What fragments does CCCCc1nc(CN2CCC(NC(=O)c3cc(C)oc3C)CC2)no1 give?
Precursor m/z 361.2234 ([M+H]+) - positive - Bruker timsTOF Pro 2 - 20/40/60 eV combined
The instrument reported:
[123.0446,100](C7H7O2+)  [235.1447,38](C13H19N2O2+)  [361.2239,34](C19H29N4O3+)  [192.1028,21](C11H14NO2+)  [81.0345,4](C5H5O+)  [222.1608,3](C12H20N3O+)  [96.0813,2](C6H10N+)
